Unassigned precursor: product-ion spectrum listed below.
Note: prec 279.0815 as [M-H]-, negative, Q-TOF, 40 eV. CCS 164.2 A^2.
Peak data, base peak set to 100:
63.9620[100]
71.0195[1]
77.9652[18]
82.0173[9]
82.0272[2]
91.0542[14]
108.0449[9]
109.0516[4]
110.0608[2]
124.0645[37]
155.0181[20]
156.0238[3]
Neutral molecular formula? C13H16N2O3S. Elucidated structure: CC(C)c1cc(NS(=O)(=O)Cc2ccccc2)no1. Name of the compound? 1-phenyl-N-[5-(propan-2-yl)-1,2-oxazol-3-yl]methanesulfonamide.
